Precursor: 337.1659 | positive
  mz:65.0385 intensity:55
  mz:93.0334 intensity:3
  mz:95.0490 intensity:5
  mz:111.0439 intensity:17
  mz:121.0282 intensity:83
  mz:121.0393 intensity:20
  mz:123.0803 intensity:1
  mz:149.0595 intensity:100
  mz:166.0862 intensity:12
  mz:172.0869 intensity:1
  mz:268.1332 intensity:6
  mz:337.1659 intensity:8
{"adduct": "[M+H]+", "formula": "C19H20N4O2", "fragments": "268.1332 C17H18NO2+, 166.0862 C9H12NO2+, 149.0595 C9H9O2+, 121.0282 C7H5O2+, 95.0490 C6H7O+, 65.0385 C5H5+", "groups": "amide, benzene ring", "smiles": "C(C(NC(=O)c1ccc(OCC)cc1)c1ccccc1)n1nccn1", "instrument": "Orbitrap ID-X, MSn scans merged into one pseudo-MS2", "collision_energy": "stepped or merged NCE 15/20/30/40/60"}
